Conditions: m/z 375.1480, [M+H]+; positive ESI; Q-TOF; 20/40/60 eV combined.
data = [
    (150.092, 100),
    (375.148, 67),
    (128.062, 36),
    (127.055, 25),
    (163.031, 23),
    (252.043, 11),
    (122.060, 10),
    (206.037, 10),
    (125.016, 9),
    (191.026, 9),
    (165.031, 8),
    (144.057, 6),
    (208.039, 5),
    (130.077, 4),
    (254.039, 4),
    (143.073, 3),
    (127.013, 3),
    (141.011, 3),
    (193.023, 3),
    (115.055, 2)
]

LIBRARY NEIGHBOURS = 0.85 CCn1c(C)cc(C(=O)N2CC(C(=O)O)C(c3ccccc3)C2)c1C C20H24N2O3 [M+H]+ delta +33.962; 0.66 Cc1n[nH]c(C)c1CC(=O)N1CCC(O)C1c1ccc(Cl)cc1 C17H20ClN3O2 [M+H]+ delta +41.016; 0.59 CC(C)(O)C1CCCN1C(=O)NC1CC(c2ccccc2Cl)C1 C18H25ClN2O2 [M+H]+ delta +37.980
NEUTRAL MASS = 374.1397
FORMULA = C20H23ClN2O3
FRAGMENTS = 252.043 C12H11ClNO3+; 163.031 C10H8Cl+; 150.092 C9H12NO+; 128.062 C10H8+; 127.055 C10H7+
GROUPS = carboxylic acid; amide; benzene ring; pyrrolidine; aryl chloride
SMILES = CCn1c(C)cc(C(=O)N2CC(C(=O)O)C(c3ccc(Cl)cc3)C2)c1C
